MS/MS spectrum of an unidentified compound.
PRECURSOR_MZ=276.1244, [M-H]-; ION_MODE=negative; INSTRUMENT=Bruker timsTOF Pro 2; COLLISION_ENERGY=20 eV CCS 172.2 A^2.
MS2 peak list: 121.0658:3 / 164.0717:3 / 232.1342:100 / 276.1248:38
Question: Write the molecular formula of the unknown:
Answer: C15H19NO4
Question: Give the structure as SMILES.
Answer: COCc1ccc(C(=O)N2CCCC(C(=O)O)C2)cc1
